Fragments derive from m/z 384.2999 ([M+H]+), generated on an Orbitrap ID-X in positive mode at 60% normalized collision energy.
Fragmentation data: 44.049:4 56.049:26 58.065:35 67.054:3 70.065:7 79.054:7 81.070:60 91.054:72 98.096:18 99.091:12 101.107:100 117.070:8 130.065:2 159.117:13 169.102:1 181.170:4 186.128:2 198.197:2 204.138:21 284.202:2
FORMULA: C24H37N3O
DIAGNOSTIC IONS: 91.054 = benzyl/tropylium
GROUPS: amide; tertiary amine; benzene ring; piperazine
SMILES: CN1CCN(C2CCC(NC(=O)C3CCC(c4ccccc4)CC3)CC2)CC1
